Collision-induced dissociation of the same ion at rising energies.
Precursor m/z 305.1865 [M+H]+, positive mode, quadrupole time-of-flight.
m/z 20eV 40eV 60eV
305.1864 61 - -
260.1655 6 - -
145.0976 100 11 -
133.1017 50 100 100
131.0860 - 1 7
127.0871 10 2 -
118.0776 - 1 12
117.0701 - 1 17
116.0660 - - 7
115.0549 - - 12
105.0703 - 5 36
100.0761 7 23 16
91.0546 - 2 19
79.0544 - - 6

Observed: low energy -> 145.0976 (C6H13N2O2+) base peak; high energy -> 133.1017 (C10H13+) base peak.
- Identify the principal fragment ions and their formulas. 145.0976 C6H13N2O2+, 133.1017 C10H13+, 118.0776 C9H10+, 117.0701 C9H9+, 115.0549 C9H7+, 105.0703 C8H9+, 100.0761 C5H10NO+, 91.0546 C7H7+
- What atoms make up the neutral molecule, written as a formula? C17H24N2O3
- SMILES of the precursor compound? Cc1cc(C)c(CC(=O)N2CCCC(O)(C(N)=O)C2)c(C)c1
